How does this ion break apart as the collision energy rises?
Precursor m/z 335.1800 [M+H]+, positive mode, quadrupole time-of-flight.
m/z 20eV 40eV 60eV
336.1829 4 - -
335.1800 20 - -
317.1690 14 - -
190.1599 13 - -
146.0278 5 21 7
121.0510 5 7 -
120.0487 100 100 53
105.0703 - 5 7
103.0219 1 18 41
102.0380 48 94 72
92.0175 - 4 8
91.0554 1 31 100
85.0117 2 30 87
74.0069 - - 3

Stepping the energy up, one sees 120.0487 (C4H10NOS+) lose its lead to 91.0554 (C7H7+).
{"fragments": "317.1690 C18H25N2OS+; 190.1599 C13H20N+; 146.0278 C5H8NO2S+; 120.0487 C4H10NOS+; 103.0219 C4H7OS+; 102.0380 C4H8NS+; 91.0554 C7H7+; 85.0117 C4H5S+", "formula": "C18H26N2O2S", "smiles": "O=C(NCC1(Cc2ccccc2)CCCC1)NC1CCS(=O)C1"}
